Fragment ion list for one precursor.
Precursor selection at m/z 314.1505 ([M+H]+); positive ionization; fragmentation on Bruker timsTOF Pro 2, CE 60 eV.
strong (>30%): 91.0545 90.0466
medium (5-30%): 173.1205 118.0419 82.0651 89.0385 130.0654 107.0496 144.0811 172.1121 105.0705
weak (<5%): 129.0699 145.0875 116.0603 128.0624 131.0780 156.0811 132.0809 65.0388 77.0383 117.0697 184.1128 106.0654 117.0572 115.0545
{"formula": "C17H19N3O3", "smiles": "O=C(O)C1CCCCN1C(=O)c1ccc(Cn2ccnc2)cc1"}
